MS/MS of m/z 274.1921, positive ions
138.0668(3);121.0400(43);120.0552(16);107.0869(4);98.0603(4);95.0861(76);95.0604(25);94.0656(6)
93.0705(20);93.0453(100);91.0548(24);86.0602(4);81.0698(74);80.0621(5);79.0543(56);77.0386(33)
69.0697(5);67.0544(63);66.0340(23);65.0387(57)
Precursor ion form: [M+H]+. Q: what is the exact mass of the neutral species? 273.1841. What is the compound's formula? C16H23N3O. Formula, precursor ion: C16H24N3O+. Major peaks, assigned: 95.0861 C7H11+, 93.0453 C5H5N2+, 81.0698 C6H9+, 67.0544 C5H7+, 65.0387 C5H5+. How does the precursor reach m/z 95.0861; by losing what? C9H13N3O. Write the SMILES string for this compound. Cc1ccc(C(=O)N2CCCC3(CCCCC3)C2)nn1. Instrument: Bruker timsTOF Pro 2. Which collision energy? 60 eV. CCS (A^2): 166.9.
